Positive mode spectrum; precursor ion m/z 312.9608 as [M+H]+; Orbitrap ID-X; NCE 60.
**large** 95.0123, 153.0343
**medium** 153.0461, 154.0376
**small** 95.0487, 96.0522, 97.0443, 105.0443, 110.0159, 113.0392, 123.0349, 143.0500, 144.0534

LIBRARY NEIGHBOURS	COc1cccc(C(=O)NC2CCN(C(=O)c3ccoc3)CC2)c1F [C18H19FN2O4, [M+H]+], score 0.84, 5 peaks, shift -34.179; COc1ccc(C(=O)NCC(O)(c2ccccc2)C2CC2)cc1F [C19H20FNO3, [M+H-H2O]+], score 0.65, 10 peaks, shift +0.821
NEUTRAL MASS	311.9527
FORMULA	C12H6Cl2N2O2S
